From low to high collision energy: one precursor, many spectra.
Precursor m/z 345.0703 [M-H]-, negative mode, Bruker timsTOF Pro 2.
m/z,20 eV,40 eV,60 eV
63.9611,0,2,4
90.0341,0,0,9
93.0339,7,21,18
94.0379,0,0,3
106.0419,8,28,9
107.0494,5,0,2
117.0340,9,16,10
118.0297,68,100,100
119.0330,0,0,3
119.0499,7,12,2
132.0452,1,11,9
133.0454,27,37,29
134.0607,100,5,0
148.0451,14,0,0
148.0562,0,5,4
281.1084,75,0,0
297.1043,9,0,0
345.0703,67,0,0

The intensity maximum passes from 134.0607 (C8H8NO-) at low energy to 118.0297 (C7H4NO-) at high energy.
{"fragments": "134.0607 C8H8NO-; 133.0454 C9H6F-; 132.0452 C8H6NO-; 118.0297 C7H4NO-; 117.0340 C8H5O-", "formula": "C17H15FN2O3S", "smiles": "O=S(=O)(Cc1noc2ccccc12)NC1CCc2ccc(F)cc21"}
